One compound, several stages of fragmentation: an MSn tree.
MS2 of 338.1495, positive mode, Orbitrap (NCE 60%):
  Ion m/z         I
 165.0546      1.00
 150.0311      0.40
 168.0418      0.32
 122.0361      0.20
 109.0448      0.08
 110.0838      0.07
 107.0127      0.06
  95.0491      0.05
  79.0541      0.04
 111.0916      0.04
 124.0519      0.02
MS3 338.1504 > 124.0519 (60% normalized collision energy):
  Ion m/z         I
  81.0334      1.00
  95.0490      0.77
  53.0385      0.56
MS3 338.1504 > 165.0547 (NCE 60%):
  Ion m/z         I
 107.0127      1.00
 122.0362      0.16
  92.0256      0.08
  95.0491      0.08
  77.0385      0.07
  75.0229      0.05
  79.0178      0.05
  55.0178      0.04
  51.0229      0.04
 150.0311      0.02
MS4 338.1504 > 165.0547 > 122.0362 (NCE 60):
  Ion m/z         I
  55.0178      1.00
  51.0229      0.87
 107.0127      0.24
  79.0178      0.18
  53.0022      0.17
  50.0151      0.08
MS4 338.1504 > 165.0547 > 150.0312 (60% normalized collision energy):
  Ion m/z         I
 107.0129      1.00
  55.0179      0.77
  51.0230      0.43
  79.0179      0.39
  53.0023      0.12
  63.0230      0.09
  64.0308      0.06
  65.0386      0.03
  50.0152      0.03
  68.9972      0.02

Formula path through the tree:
C19H20N3O3+ -(C12H12N3O)-> C7H8O2+
C19H20N3O3+ -(C10H11N3)-> C9H9O3+ -(C2H3O)-> C7H6O2+
C19H20N3O3+ -(C10H11N3)-> C9H9O3+ -(CH3)-> C8H6O3+
1. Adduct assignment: [M+H]+
2. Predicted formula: C19H19N3O3
3. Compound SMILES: c1(NC(=O)c2c(OC)cccc2OC)cnn(-c2ccccc2)c1C
